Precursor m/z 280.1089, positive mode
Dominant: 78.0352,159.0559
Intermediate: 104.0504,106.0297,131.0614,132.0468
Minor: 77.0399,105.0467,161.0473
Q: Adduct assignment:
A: [M+H]+
Q: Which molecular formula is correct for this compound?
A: C16H13N3O2
Q: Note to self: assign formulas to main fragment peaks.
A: 159.0559 C9H7N2O+; 131.0614 C8H7N2+; 78.0352 C5H4N+
Q: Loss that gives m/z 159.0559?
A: C7H7NO
Q: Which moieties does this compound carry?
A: amide, methoxy, benzene ring, pyridine
Q: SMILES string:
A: COc1ccc(NC(=O)c2cccnc2)c2cccnc12
Q: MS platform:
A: Bruker timsTOF Pro 2
Q: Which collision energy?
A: 60 eV
Q: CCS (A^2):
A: 166.7
